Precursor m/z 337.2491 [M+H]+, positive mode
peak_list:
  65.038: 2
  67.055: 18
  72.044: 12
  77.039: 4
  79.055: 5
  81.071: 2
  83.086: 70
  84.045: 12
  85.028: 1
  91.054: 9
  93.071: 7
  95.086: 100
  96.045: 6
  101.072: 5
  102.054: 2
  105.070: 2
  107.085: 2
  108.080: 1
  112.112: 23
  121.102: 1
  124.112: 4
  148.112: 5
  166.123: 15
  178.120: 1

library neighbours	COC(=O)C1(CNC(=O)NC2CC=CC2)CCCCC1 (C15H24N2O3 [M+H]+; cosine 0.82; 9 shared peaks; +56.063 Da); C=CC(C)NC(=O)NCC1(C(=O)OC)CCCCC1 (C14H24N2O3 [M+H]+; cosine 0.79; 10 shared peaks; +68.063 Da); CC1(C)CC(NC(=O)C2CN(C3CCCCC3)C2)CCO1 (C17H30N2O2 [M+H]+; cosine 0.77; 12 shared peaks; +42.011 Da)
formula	C19H32N2O3
groups	amide, methoxy
smiles	COC1(CNC(=O)C2CN(C(=O)C3CCCCC3)C2)CCCCC1
name	1-cyclohexanecarbonyl-N-[(1-methoxycyclohexyl)methyl]azetidine-3-carboxamide
instrument	Bruker timsTOF Pro 2
collision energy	60 eV
ccs	195.2
